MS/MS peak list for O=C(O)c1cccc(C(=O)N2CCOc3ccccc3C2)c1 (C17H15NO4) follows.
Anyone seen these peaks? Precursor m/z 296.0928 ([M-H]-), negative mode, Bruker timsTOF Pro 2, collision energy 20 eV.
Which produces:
#1 m_z:77.040 | relInt:54
#2 m_z:93.035 | relInt:34
#3 m_z:118.029 | relInt:23
#4 m_z:119.050 | relInt:31
#5 m_z:120.044 | relInt:53
#6 m_z:146.061 | relInt:275
#7 m_z:190.050 | relInt:27
#8 m_z:224.071 | relInt:407
#9 m_z:226.088 | relInt:90
#10 m_z:252.103 | relInt:641
#11 m_z:296.093 | relInt:999
CCS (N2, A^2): 172.1
